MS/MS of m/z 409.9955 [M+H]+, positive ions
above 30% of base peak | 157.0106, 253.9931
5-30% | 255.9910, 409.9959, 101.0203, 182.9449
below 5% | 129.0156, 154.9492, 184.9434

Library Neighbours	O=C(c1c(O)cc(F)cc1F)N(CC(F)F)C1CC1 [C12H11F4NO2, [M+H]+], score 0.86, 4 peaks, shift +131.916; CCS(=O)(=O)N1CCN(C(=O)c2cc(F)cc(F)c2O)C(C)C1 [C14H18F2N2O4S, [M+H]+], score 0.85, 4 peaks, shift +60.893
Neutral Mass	408.9874
Formula	C16H10BrF2N3O3
Smiles	O=C(NCc1noc(-c2cccc(Br)c2)n1)c1c(O)cc(F)cc1F
Instrument	Bruker timsTOF Pro 2
Collision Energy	20/40/60 eV combined
Ccs	183.1
